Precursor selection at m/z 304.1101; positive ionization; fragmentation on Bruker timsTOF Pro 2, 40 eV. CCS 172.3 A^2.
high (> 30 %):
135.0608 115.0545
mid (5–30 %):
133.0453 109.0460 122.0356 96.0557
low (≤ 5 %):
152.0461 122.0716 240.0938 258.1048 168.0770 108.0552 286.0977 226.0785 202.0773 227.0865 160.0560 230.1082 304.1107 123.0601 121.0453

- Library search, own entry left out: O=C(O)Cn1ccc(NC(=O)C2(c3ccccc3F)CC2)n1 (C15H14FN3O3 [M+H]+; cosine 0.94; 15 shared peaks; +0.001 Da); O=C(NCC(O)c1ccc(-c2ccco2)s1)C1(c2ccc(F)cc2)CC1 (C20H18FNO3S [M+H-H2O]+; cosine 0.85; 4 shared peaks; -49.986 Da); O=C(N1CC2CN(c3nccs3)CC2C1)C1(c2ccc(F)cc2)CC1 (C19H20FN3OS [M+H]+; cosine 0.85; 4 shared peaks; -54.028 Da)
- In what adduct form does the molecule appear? [M+H]+
- Anyone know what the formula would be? C15H14FN3O3
- Functional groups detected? carboxylic acid, amide, benzene ring, pyrazole, aryl fluoride
- Resolved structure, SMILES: O=C(O)Cn1ccc(NC(=O)C2(c3cccc(F)c3)CC2)n1
- State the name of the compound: 2-{3-[1-(3-fluorophenyl)cyclopropaneamido]-1H-pyrazol-1-yl}acetic acid
